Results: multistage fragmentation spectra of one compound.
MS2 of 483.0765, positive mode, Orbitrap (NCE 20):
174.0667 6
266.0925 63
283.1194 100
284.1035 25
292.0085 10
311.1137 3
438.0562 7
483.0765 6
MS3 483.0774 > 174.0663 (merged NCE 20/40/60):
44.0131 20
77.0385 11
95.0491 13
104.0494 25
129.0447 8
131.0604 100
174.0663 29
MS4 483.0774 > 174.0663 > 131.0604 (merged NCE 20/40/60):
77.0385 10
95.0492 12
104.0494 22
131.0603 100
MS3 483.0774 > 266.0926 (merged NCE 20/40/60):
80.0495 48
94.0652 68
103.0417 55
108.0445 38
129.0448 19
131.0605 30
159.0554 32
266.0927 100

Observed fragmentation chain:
C21H20BrN6O3+ -(C12H12BrN3O2)-> C9H8N3O+ -(CHNO)-> C8H7N2+
C21H20BrN6O3+ -(C6H8BrN3O)-> C15H12N3O2+
Which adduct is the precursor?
[M+H]+
What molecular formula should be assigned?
C21H19BrN6O3
Assigned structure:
NC(=O)c1nn(CC(=O)N2C(C(=O)Nc3cccc(Br)n3)CC3CC32)c2ccccc12
Can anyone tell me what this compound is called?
Complement factor D-IN-1
